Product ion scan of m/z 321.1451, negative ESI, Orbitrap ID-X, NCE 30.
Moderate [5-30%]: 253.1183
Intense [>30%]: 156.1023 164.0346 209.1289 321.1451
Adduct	[M-H]-
Formula	C16H22N2O5
Smiles	C(=O)(C(C)NC(=O)c1ccco1)N1CCCC(CCC(=O)O)C1
